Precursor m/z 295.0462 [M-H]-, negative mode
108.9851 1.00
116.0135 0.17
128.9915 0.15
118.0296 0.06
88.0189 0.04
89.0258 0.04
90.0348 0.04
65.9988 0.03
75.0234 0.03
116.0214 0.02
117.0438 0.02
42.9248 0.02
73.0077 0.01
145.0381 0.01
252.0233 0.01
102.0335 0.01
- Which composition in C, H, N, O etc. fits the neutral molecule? C14H11ClF2N2O
- Mass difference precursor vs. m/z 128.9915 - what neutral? C8H7FN2O
- Structure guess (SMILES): NC(=O)c1ccc(NCc2ccc(Cl)c(F)c2)cc1F
- Instrument: Bruker timsTOF Pro 2
- Collision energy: 60 eV
- Collision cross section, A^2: 163.6
